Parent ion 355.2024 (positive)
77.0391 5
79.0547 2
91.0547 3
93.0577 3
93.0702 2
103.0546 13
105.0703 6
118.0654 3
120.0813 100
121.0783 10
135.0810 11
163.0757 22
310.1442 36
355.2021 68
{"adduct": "[M+H]+", "formula": "C21H26N2O3", "precursor_ion": "C21H27N2O3+", "fragments": "310.1442 C19H20NO3+, 163.0757 C10H11O2+, 120.0813 C8H10N+", "smiles": "C1c2cc(OC)ccc2OCC1C(=O)Nc1ccc(CCN(C)C)cc1", "name": "N-{4-[2-(dimethylamino)ethyl]phenyl}-6-methoxy-3,4-dihydro-2H-1-benzopyran-3-carboxamide", "instrument": "Bruker timsTOF Pro 2", "collision_energy": "stepped 20/40/60 eV", "ccs": "193.9"}
